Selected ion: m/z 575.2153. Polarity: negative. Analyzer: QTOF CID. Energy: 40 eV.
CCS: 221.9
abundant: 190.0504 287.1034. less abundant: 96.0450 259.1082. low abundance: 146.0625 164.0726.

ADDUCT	[2M-H]-
FORMULA	C15H16N2O4
FRAGMENTS	287.1034 C15H15N2O4-, 190.0504 C10H8NO3-, 96.0450 C5H6NO-
RDBE	9
SMILES	CCc1ocnc1C(=O)Nc1cccc(CCC(=O)O)c1
